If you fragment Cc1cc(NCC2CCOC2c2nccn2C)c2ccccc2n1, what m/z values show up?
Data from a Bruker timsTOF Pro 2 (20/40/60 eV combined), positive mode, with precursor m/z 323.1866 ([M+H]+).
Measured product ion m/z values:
	83.061   3
	95.061   2
	107.061   2
	111.056   2
	122.084   3
	123.092   4
	133.077   3
	134.084   4
	135.092   7
	143.074   7
	144.080   4
	147.092   3
	153.103   15
	156.069   2
	159.092   4
	165.103   9
	169.077   2
	170.085   29
	171.092   88
	323.187   100
Ion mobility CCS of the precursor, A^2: 176.9
